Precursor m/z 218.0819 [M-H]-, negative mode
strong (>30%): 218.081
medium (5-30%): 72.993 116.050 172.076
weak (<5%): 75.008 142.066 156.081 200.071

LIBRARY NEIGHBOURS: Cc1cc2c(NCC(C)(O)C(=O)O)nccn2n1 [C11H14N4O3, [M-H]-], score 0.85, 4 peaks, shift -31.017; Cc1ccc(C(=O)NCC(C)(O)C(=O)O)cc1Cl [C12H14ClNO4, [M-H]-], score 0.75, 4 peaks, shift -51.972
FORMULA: C12H13NO3
FRAGMENTS: 172.076 C11H10NO-, 116.050 C8H6N-, 75.008 C2H3O3-, 72.993 C2HO3-
CLASS: Indoles and derivatives / Indoles
SMILES: CC(c1c[nH]c2ccccc12)C(O)C(=O)O
NAME: 2-hydroxy-3-(1H-indol-3-yl)butanoic acid
INSTRUMENT: Orbitrap ID-X
COLLISION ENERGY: 20% (normalized)
